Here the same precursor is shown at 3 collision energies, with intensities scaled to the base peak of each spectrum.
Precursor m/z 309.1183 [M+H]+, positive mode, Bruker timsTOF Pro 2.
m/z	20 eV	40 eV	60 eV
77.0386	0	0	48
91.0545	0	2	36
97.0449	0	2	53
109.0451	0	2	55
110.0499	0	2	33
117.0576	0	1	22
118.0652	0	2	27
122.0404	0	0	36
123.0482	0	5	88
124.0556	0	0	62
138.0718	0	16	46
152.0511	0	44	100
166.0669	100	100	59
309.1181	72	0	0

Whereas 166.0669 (C9H9FNO+) is the most intense fragment under gentle conditions, 152.0511 (C8H7FNO+) prevails under harsh ones.
Assign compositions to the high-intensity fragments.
166.0669 C9H9FNO+; 152.0511 C8H7FNO+; 138.0718 C8H9FN+; 124.0556 C7H7FN+; 123.0482 C7H6FN+; 122.0404 C7H5FN+; 118.0652 C8H8N+; 109.0451 C7H6F+
Give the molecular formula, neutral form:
C14H17FN4OS
Structure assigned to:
4-(dimethylamino)-3-fluoro-N-[5-(propan-2-yl)-1,3,4-thiadiazol-2-yl]benzamide
Canonical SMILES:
CC(C)c1nnc(NC(=O)c2ccc(N(C)C)c(F)c2)s1
